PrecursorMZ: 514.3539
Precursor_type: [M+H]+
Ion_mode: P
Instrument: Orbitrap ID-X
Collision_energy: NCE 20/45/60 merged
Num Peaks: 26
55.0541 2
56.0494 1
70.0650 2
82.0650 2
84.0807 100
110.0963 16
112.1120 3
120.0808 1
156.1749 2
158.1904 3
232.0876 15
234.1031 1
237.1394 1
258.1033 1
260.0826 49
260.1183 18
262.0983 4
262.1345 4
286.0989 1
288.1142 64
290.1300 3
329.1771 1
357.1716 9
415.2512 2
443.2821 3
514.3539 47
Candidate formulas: C32H43N5O (-0.3 ppm), C31H47NO5 (+2.3 ppm), C21H46ClF2N9O (-3.1 ppm); 39 CHNOPSFCl formulas within 5 ppm
From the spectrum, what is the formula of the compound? C32H43N5O
DBE: 14
Can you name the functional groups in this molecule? amide; tertiary amine; nitrile; benzene ring; pyridine; pyrrolidine; imidazole
What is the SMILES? N#Cc1ccc(-c2nc3ccc(C(=O)N(CCC(C)C)CCC(C)C)cn3c2CCCN2CCCC2)cc1
